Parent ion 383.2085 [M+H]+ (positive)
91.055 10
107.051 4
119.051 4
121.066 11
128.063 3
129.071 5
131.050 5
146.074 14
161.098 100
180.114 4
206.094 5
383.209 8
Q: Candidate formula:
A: C21H26N4O3
Q: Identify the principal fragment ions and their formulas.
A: 161.098 C11H13O+; 146.074 C8H8N3+; 129.071 C10H9+; 121.066 C8H9O+; 91.055 C7H7+
Q: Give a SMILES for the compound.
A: C(=O)(Nc1cccnc1N1CCOCC1)NC(c1ccc(OC)cc1)C1CC1
Q: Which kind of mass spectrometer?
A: Bruker timsTOF Pro 2
Q: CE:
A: stepped 20/40/60 eV
Q: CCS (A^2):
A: 192.6
